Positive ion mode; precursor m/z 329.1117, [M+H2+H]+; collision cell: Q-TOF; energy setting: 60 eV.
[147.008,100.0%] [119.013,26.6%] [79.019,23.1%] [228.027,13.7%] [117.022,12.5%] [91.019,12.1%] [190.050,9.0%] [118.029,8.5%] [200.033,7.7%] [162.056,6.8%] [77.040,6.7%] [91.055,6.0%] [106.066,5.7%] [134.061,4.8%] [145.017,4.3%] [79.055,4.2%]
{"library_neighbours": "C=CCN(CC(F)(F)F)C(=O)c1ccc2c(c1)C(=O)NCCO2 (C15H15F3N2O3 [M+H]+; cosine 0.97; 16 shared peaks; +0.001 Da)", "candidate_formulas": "C8H19ClF3N4O2P (+0.5 ppm), C20H16ClFO (+4.3 ppm), C17H14N2O5 (-4.6 ppm), C13H10F4N6 (-4.7 ppm), C13H18N4O2S2 (+5.1 ppm); 81 CHNOPSFCl formulas within 10 ppm", "formula": "C17H14N2O5", "fragments": "190.050 C10H8NO3+, 147.008 C8H3O3+, 119.013 C7H3O2+, 117.022 C7H3NO+, 91.019 C6H3O+", "groups": "ester; amide; methoxy; benzene ring; pyridine; furan", "name": "methyl 4-(2-{4-oxo-4H,5H-furo[3,2-c]pyridin-5-yl}acetamido)benzoate", "smiles": "COC(=O)c1ccc(NC(=O)Cn2ccc3occc3c2=O)cc1"}
